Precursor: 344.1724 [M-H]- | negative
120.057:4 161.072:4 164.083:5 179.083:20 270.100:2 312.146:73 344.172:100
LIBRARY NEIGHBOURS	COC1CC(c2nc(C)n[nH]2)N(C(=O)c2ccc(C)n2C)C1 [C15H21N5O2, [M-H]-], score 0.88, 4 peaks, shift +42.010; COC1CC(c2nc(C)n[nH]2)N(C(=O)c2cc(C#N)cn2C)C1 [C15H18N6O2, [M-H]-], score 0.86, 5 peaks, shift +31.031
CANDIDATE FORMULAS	C15H25F2N5S (-0.6 ppm), C17H23N5O3 (-1.2 ppm), C16H27NO7 (+2.7 ppm), C15H22F3N5O (+5.9 ppm), C16H28ClN3O3 (-6.5 ppm); 39 CHNOPSFCl formulas within 10 ppm
FORMULA	C17H23N5O3
GROUPS	amide, methoxy, pyridine, pyrrolidine
SMILES	C(=O)(c1ccnc(OC(C)C)c1)N1CC(OC)CC1c1nc(C)n[nH]1
INSTRUMENT	Bruker timsTOF Pro 2
COLLISION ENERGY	20 eV
CCS	195.1
